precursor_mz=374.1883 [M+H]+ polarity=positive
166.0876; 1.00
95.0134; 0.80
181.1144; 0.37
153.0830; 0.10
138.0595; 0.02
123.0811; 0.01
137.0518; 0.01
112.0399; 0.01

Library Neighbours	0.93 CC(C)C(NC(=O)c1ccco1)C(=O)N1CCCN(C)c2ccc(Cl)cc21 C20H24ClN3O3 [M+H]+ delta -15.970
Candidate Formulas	C15H28ClN7S (-1.4 ppm), C20H24FN3O3 (+2.3 ppm), C10H22F3N9O3 (+3.4 ppm), C11H29FN7O2PS (-4.0 ppm), C14H33Cl2N5S (-6.3 ppm); 68 CHNOPSFCl formulas within 10 ppm
Formula	C20H24FN3O3
Smiles	CC(C)C(NC(=O)c1ccco1)C(=O)N1CCCN(C)c2ccc(F)cc21
Instrument	Bruker timsTOF Pro 2
Collision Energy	40 eV
Ccs	184.2
